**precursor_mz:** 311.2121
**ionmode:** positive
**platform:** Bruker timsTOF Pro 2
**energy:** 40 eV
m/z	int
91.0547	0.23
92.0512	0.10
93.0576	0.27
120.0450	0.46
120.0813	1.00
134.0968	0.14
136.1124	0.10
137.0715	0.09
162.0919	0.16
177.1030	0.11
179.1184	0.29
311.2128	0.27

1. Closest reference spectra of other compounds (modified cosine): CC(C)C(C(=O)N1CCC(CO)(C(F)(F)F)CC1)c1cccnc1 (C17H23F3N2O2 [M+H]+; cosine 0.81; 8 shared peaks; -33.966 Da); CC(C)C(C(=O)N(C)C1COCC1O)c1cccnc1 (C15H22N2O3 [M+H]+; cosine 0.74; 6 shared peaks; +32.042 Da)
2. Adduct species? [M+H]+
3. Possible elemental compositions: C20H26N2O (+1.0 ppm), C10H27FN8S (-4.9 ppm), C13H23FN8 (+6.0 ppm); 17 CHNOPSFCl formulas within 10 ppm
4. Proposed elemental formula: C20H26N2O
5. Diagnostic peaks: 91.0547 = benzyl/tropylium
6. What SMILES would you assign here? CC(CCc1ccccc1)NC(=O)C(c1cccnc1)C(C)C
7. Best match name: 3-methyl-N-(4-phenylbutan-2-yl)-2-(pyridin-3-yl)butanamide
